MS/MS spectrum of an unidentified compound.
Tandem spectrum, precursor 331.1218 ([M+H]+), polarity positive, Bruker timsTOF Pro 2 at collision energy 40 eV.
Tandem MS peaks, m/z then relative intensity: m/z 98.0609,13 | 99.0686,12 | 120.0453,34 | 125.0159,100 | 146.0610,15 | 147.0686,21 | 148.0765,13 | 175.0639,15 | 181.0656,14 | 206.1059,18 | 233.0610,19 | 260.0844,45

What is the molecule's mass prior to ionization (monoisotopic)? 330.1135. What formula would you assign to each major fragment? 260.0844 C15H15ClNO+, 233.0610 C16H9O2+, 206.1059 C11H14N2O2+, 125.0159 C7H6Cl+, 120.0453 C7H6NO+. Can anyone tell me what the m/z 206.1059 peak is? C11H14N2O2+. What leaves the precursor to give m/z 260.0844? C3H5NO. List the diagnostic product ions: 125.0159 = chlorobenzyl. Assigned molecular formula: C18H19ClN2O2. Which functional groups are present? lactam, aniline nitrogen, benzene ring, aryl chloride. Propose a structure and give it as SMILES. CN1CCC(Nc2ccccc2OCc2cccc(Cl)c2)C1=O.
